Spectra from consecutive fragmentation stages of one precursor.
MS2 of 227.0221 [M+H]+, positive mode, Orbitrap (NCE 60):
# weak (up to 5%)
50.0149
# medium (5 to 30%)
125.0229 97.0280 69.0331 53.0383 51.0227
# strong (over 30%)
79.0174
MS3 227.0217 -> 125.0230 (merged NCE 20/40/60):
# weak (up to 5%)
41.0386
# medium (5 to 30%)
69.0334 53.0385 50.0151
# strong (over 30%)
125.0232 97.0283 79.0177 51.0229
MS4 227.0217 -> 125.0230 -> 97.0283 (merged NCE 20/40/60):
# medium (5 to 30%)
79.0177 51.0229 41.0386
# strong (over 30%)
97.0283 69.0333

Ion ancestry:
C9H8ClN2O3+ -(C3H3ClN2)-> C6H5O3+ -(CO)-> C5H5O2+
Question: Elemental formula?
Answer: C9H7ClN2O3
Question: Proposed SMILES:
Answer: O=C(O)c1ccc(Cn2cc(Cl)cn2)o1
